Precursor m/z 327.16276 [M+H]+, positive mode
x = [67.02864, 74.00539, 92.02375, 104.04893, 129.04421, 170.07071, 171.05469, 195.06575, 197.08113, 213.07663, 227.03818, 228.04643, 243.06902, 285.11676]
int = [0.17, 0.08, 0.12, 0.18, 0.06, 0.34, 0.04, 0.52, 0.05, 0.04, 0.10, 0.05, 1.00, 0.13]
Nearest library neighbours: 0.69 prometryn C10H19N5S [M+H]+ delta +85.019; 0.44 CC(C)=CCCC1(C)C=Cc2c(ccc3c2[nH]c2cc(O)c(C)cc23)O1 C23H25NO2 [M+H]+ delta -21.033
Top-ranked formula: C18H22N4S
Proposed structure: CCCN(CCC)c1nc(SC)nc(-c2ccccc2)c1C#N
MS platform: Orbitrap ID-X
Energy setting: NCE 60%
